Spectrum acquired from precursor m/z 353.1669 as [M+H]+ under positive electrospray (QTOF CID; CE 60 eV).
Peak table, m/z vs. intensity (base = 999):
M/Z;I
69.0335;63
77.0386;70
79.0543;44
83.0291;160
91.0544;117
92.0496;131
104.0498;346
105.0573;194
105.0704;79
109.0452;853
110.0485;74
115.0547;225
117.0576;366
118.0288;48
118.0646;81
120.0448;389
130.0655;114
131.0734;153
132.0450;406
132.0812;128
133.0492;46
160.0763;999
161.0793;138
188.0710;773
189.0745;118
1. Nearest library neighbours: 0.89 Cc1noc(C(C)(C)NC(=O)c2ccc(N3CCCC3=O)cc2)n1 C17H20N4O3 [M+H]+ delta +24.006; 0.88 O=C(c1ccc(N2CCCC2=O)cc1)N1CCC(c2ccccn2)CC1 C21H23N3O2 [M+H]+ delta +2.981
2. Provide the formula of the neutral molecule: C21H21FN2O2
3. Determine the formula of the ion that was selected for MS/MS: C21H22FN2O2+
4. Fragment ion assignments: 188.0710 C11H10NO2+; 132.0450 C8H6NO+; 109.0452 C7H6F+
5. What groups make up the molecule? amide, lactam, benzene ring, aryl fluoride
6. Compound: N-cyclopropyl-N-[(2-fluorophenyl)methyl]-4-(2-oxopyrrolidin-1-yl)benzamide
7. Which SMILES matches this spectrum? c1ccc(CN(C(=O)c2ccc(N3CCCC3=O)cc2)C2CC2)c(F)c1
